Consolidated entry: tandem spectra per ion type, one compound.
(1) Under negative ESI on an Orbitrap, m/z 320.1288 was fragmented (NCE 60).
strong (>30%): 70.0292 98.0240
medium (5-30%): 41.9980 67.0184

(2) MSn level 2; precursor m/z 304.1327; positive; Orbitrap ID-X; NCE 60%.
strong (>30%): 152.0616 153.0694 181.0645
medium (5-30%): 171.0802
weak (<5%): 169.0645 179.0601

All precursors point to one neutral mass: 321.1361 from 320.1288 as [M-H]-, 321.1360 from 304.1327 as [M+H-H2O]+.
1. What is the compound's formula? C20H19NO3
2. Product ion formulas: from the [M+H-H2O]+ precursor, 181.0645 C13H9O+; 153.0694 C12H9+; 152.0616 C12H8+
3. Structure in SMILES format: c1ccccc1-c1ccc(C(=O)NCC(C)(O)c2ccco2)cc1
